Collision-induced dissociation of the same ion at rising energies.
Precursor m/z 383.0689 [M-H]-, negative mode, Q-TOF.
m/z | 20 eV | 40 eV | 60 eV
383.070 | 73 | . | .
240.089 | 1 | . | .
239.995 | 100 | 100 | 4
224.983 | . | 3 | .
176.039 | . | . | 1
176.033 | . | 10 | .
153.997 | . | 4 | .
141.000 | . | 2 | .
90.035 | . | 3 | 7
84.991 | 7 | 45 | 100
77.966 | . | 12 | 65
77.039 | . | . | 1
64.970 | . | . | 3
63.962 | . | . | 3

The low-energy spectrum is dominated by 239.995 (C7H5F3NO3S-), the high-energy spectrum by 84.991 (CF3O-).
Question: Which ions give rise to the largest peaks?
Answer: 239.995 C7H5F3NO3S-; 84.991 CF3O-; 77.966 NO2S-
Question: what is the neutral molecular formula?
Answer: C17H15F3N2O3S
Question: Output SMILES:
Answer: O=S(=O)(NCCc1c[nH]c2ccccc12)c1ccccc1OC(F)(F)F
